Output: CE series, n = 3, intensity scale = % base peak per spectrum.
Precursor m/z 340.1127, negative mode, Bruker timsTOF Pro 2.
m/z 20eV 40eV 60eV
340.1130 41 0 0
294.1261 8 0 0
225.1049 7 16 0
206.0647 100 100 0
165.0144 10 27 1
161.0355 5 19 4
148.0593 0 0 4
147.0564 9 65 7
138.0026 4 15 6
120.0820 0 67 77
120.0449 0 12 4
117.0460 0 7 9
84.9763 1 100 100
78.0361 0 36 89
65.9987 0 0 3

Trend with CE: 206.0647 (C11H12NOS-) dominant early, 84.9763 (C3HOS-) dominant late.
adduct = [M-H]-
fragments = 206.0647 C11H12NOS-; 165.0144 C7H5N2OS-; 161.0355 C8H5N2O2-; 147.0564 C8H7N2O-; 120.0820 C8H10N-; 120.0449 C7H6NO-; 84.9763 C3HOS-; 78.0361 C5H4N-
formula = C18H19N3O2S
smiles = Cc1c(C)cccc1NC(=O)C1CSCN1C(=O)c1ccncc1
